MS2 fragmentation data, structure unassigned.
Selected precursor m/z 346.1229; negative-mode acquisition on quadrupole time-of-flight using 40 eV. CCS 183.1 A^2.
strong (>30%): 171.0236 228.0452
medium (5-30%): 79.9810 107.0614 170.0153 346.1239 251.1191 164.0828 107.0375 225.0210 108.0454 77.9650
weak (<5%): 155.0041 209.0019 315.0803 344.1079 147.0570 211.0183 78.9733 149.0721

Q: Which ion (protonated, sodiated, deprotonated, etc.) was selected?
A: [M-H]-
Q: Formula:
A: C17H21N3O3S
Q: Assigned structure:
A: Cc1cccc(CN(C)C(=O)c2cc(S(N)(=O)=O)cnc2C)c1C
